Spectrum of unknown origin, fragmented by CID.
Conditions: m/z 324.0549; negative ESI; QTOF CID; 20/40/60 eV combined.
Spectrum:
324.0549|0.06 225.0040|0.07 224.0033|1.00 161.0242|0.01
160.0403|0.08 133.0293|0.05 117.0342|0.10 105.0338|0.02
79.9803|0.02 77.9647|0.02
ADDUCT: [M-H]-
FORMULA: C14H15NO6S
SMILES: CC(C)(CC(=O)O)NS(=O)(=O)c1ccc2oc(=O)ccc2c1
NAME: 3-methyl-3-(2-oxo-2H-chromene-6-sulfonamido)butanoic acid
